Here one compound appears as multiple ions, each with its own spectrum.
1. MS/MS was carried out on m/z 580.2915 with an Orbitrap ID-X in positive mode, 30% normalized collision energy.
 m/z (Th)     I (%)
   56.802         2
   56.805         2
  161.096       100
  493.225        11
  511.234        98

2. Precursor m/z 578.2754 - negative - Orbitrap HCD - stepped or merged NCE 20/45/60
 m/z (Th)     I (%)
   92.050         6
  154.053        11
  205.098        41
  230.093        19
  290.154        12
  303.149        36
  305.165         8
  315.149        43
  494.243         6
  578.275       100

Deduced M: 579.2842 from 580.2915 as [M+H]+; 579.2827 from 578.2754 as [M-H]-.
Formula	C34H37N5O4
Fragments	from the [M+H]+ precursor, 493.225 C30H29N4O3+, 161.096 C11H13O+
Class	Benzenoids > Benzene and substituted derivatives > Anilides
Smiles	C(=O)(c1ccc(Nc2nc(-c3cccc(NC(=O)c4ccc(C(C)(C)C)cc4)c3C)cn(C)c2=O)cc1)N1CCOCC1
